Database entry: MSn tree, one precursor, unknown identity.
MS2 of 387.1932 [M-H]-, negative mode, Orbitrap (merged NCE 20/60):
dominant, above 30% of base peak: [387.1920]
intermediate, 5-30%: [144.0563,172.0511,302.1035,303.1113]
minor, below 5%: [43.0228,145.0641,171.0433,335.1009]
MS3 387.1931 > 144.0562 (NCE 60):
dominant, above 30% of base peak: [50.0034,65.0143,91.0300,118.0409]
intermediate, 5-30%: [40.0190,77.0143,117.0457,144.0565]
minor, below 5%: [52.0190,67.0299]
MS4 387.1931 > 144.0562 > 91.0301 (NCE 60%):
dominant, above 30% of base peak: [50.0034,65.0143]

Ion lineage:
C22H23N6O- -(C14H17N3O)-> C8H6N3- -(C3H3N)-> C5H3N2-
1. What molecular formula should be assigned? C22H24N6O
2. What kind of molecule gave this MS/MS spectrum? Organoheterocyclic compounds > Benzimidazoles
3. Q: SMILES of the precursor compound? CC1CCCN1Cc1nc2ccc(NC(=O)c3ccc4c(cnn4C)c3)cc2[nH]1
